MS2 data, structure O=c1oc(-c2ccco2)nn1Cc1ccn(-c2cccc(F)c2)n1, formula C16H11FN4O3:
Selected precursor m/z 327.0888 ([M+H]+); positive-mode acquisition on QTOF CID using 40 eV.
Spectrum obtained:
MAJOR: 175.0673 [C10H8FN2+] | MODERATE: 134.0406	135.0482	148.0562 | MINOR: 95.0297 [C6H4F+]	122.0404	161.0529 [C9H6FN2+]	162.0599 [C9H7FN2+]	190.0780	200.0637
